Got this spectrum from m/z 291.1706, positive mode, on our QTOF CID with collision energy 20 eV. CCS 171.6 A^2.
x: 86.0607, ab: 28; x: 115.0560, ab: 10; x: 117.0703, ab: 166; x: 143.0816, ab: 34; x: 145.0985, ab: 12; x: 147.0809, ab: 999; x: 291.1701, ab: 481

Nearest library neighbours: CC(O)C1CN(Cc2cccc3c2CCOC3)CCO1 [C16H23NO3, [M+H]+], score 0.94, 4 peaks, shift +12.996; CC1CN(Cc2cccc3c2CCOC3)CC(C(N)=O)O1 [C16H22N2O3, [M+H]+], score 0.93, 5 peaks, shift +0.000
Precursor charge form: [M+H]+
Proposed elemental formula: C16H22N2O3
Precursor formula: C16H23N2O3+
What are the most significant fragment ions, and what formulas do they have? 147.0809 C10H11O+; 143.0816 C6H11N2O2+; 117.0703 C9H9+
Annotated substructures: amide; tertiary amine; benzene ring; morpholine
Proposed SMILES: CNC(=O)C1CN(Cc2cccc3c2CCOC3)CCO1
